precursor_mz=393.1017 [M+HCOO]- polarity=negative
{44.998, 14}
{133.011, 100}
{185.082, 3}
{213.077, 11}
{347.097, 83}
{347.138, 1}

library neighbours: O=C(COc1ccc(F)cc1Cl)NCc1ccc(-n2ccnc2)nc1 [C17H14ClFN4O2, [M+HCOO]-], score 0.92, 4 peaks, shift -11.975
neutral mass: 348.1045
formula: C19H16N4OS
precursor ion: C20H17N4O3S-
groups: amide; benzene ring; pyridine; thiophene; pyrazole
smiles: c1c(C(=O)NCc2ccc(-c3cnn(C)c3)nc2)sc2ccccc12
instrument: Orbitrap ID-X
collision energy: NCE 15/20/60 merged
